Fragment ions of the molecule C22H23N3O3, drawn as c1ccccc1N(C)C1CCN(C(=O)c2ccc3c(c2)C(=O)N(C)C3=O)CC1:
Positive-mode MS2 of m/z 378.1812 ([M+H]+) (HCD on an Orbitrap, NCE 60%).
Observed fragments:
93.0575 6 C6H7N+
103.0181 36 C7H3O+
108.0810 6 C7H10N+
120.0812 3 C8H10N+
121.0289 2
160.0400 20 C9H6NO2+
178.0507 13
188.0351 100 C10H6NO3+
